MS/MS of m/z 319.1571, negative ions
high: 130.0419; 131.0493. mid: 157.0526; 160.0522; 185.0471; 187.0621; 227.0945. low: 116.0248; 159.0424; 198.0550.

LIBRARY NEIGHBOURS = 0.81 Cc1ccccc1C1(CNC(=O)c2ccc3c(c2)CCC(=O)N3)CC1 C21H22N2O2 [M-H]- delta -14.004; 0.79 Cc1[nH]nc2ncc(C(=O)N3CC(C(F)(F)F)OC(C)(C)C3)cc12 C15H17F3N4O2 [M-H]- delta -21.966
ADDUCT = [M-H]-
FORMULA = C19H20N4O
FRAGMENTS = 157.0526 C8H5N4-, 131.0493 C9H7O-, 130.0419 C7H4N3-
SMILES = C=CCN(CCc1ccccc1)C(=O)c1cnc2[nH]c(C)nc2c1
INSTRUMENT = Bruker timsTOF Pro 2
COLLISION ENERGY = 60 eV
CCS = 183.3
